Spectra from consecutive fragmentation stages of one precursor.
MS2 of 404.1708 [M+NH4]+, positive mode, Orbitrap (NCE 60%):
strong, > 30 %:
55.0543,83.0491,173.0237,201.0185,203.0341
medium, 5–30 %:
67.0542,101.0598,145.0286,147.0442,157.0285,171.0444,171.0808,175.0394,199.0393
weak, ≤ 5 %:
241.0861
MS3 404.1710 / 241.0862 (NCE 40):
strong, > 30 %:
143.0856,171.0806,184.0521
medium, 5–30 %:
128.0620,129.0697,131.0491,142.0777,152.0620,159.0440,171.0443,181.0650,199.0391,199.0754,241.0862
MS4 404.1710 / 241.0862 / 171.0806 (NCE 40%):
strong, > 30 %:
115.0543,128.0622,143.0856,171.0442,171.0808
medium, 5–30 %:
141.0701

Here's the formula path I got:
C21H26NO7+, minus C6H13NO4 gives C15H13O3+
Neutral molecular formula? C21H22O7. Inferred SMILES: CC=C(C)C(=O)OC(COc1c2occc2cc2ccc(=O)oc12)C(C)(C)O. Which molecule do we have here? Tomasin.
